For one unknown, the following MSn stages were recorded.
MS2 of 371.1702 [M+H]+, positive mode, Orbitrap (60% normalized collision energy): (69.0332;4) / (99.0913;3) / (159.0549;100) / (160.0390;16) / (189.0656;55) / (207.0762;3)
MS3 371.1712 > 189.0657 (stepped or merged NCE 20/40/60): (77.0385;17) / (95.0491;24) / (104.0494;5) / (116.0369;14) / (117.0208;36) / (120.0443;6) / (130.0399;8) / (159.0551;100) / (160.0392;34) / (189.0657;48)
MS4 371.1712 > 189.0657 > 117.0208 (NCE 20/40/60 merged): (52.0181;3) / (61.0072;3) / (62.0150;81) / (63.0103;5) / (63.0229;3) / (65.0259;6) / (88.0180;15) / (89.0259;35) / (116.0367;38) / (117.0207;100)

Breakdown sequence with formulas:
C19H23N4O4+ -(C9H14N2O2)-> C10H9N2O2+
Provide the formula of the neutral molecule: C19H22N4O4. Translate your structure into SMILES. COc1ccc2c(=O)n(CC(=O)N3CCN(C(=O)C4CC4)CC3)cnc2c1.
